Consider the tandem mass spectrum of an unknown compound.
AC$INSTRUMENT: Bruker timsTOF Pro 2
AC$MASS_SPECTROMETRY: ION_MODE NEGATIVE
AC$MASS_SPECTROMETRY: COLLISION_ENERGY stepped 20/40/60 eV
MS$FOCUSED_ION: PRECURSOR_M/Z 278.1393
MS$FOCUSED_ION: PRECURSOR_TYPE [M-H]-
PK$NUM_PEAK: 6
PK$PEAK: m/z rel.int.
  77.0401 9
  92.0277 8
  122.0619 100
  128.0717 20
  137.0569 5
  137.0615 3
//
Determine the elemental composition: C15H21NO4
Any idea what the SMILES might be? c1cc(OCCO)ccc1CNC(=O)C(C)(O)C1CC1
